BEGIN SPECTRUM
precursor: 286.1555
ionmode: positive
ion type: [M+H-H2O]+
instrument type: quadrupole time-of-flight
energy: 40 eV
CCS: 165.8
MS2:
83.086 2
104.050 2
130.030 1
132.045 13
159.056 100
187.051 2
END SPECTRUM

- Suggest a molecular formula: C16H21N3O3
- Rings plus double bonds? 8
- What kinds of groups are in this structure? amide; alcohol; benzene ring
- Give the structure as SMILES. CC(C)(O)C(C)(C)NC(=O)Cn1ncc2ccccc2c1=O
